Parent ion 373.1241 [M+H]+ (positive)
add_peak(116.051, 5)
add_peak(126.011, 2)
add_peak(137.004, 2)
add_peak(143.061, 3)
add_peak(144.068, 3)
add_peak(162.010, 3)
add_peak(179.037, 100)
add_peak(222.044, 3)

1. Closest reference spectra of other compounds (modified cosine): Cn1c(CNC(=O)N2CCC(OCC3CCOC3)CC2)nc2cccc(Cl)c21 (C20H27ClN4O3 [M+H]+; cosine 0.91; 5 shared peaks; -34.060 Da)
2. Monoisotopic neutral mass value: 372.1165
3. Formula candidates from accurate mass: C16H19ClF2N4O2 (+1.0 ppm), C13H23Cl2F5N2 (+2.6 ppm), C9H13F5N10O (-6.9 ppm); 125 CHNOPSFCl formulas within 10 ppm
4. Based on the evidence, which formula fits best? C16H19ClF2N4O2
5. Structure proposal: Cn1c(CNC(=O)N2CCC(F)(F)C(CO)C2)nc2cccc(Cl)c21
6. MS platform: Bruker timsTOF Pro 2
7. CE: 60 eV
8. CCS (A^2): 182.7
